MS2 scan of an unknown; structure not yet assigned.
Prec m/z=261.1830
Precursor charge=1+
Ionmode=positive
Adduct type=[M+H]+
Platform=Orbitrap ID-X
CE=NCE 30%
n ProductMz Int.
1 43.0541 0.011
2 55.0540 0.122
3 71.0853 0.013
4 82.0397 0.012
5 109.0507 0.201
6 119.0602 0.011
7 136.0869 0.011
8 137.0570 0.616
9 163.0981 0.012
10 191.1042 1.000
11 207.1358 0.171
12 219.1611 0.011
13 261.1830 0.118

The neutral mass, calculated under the [M+H]+ assumption, is 261.1830 - 1.0073 = 260.1757 Da.
4 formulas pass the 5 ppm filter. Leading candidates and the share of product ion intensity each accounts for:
C10H21FN6O -1.4 ppm, 8%
C15H23F3 +2.1 ppm, 88%
C13H20N6 +3.0 ppm, 100%
Formula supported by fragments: C13H20N6, +3.0 ppm, RDBE 7.
Product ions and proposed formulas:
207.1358 C9H15N6+, loss of C4H6
191.1042 C8H11N6+, loss of C5H10
137.0570 C4H5N6+, loss of C9H16
55.0540 C4H7+, loss of C9H14N6
Give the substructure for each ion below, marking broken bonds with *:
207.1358 *n1nnc2c(NC(CC)CC)ncnc21
191.1042 *Nc1ncnc2c1nnn2CC1CC1
137.0570 *Nc1ncnc2c1nnn2*
55.0540 *CC1CC1
These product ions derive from C(C)C(CC)Nc1ncnc2c1nnn2CC1CC1, molecular formula C13H20N6.
